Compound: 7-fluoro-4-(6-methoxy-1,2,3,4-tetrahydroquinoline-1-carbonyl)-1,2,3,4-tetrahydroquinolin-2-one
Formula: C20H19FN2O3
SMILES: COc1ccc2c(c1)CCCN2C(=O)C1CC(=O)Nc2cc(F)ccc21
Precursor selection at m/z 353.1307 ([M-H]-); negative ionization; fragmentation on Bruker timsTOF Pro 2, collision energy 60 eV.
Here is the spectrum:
146.0601:100 <C9H8NO->,
147.0689:47 <C9H9NO->,
162.0349:42,
144.0480:11,
134.0380:10,
162.0489:9,
145.0531:7 <C9H7NO->,
277.0790:6,
134.0435:6,
144.0436:6 <C9H6NO->
Ion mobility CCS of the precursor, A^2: 184.3
